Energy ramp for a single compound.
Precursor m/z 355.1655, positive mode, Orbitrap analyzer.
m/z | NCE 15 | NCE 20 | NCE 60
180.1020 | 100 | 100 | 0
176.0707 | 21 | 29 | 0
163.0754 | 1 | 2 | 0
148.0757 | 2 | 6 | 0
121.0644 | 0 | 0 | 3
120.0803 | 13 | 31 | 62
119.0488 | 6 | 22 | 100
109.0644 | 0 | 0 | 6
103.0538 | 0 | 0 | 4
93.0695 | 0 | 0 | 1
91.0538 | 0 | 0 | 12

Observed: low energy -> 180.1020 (C10H14NO2+) base peak; high energy -> 119.0488 (C8H7O+) base peak.
Adduct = [M+H]+
Fragments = 180.1020 C10H14NO2+; 176.0707 C10H10NO2+; 120.0803 C8H10N+; 119.0488 C8H7O+; 91.0538 C7H7+
Formula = C20H22N2O4
Smiles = COC(=O)C(Cc1ccccc1)NC(=O)CNC(=O)c1ccc(C)cc1
